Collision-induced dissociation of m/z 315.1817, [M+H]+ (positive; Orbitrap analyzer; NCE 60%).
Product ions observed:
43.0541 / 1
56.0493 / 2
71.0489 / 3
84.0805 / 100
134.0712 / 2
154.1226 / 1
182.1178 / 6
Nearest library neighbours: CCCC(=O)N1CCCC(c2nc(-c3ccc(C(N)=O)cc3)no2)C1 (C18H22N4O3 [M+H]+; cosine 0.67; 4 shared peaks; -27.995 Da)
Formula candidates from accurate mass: C17H22N4O2 (+0.5 ppm), C13H27FO7 (+1.1 ppm), C17H30OS2 (+2.0 ppm); 15 CHNOPSFCl formulas within 5 ppm
Which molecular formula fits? C17H22N4O2
Fragmentation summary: 182.1178 C10H16NO2+; 84.0805 C5H10N+; 71.0489 C4H7O+
Do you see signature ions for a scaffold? 84.0805 = tetrahydropyridinium (piperidine type)
Candidate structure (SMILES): CCCC(=O)N1CCCCC1C(=O)Nc1nc2ccccc2[nH]1
